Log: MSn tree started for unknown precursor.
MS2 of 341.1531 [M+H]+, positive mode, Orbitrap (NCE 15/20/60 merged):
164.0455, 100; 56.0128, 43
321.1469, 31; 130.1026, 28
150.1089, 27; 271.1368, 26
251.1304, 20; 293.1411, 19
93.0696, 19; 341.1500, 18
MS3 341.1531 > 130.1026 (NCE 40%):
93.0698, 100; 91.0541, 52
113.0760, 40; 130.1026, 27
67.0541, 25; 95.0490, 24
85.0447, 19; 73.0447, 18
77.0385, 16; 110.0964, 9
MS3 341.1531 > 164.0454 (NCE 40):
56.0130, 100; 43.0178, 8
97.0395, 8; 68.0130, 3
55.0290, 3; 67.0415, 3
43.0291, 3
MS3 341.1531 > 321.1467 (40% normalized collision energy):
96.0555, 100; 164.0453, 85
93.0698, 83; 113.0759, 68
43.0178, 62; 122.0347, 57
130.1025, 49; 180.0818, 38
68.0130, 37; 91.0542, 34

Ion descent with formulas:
C14H19F2N6O2+ -(C7H6FN5O2)-> C7H13FN+
C14H19F2N6O2+ -(FH)-> C14H18FN6O2+
Formula	C14H18F2N6O2
Smiles	Cc1nc(Cn2cc(C(=O)NCC3CCC(F)(F)CC3)nn2)no1
